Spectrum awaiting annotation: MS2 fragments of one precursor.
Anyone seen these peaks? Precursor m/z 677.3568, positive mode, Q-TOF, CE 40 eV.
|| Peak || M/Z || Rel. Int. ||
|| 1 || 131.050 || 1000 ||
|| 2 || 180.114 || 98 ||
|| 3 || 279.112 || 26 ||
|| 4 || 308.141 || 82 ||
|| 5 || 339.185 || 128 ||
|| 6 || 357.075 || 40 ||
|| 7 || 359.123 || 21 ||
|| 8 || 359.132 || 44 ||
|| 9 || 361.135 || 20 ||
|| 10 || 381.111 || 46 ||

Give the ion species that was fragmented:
[2M+H]+
Molecule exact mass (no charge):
338.1743
From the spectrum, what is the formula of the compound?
C19H22N4O2
Resolved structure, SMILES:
CN1C(=O)CC(CNCc2cc3ccccc3o2)C1c1cnn(C)c1
